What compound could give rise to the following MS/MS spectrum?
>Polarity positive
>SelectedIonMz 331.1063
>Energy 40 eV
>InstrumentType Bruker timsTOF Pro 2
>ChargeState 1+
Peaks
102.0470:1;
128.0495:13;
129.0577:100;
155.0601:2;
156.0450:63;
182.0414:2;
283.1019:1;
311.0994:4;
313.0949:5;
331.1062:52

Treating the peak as [M+H]+ leaves a neutral of 331.1063 - 1.0073 = 330.0990 Da.
Elemental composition C18H13F3N2O (+3.1 ppm, RDBE 12), picked from 75 formulas within 10 ppm.
So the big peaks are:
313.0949 C18H12F3N2+, loss of water (H2O)
311.0994 C18H13F2N2O+, loss of hydrogen fluoride (FH)
156.0450 C10H6NO+, loss of C8H8F3N
129.0577 C9H7N+, loss of C9H7F3NO
128.0495 C9H6N+, loss of C9H8F3NO
Annotated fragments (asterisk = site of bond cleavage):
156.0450 *C(=O)c1ccc2ncccc2c1
129.0577 *c1ccc2ncccc2c1
128.0495 *c1ccc2ncccc2c1
Output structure Cc1ccc(C(F)(F)F)cc1NC(=O)c1ccc2ncccc2c1, formula C18H13F3N2O.
